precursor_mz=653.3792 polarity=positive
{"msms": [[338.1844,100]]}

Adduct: [2M+Na]+
Neutral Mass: 315.1947
Formula: C18H25N3O2
Fragments: 338.1844 C18H25N3NaO2+
Instrument: Bruker timsTOF Pro 2
Collision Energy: 40 eV
Ccs: 254.4
